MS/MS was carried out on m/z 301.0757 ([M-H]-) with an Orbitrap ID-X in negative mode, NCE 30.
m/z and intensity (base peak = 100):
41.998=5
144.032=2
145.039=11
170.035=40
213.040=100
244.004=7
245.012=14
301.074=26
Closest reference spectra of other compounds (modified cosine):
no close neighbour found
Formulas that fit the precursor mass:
C9H15ClN8S (+0.3 ppm), C14H14N4O2S (-2.5 ppm), C11H20F2O3S2 (+2.6 ppm), C8H13F3N4O5 (-2.7 ppm), C8H19ClN4O4S (+4.7 ppm); 24 CHNOPSFCl formulas within 5 ppm
Assigned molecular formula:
C14H14N4O2S
Assign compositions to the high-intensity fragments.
245.012 C10H5N4O2S-, 244.004 C10H4N4O2S-, 213.040 C10H5N4O2-, 41.998 CNO-
Diagnostic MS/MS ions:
41.998 = cyanate
Which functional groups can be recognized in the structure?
thioether; benzene ring; pyrimidine
Structure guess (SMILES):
CCCCSc1nc(=O)c2nc3ccccc3c(=O)n2[nH]1
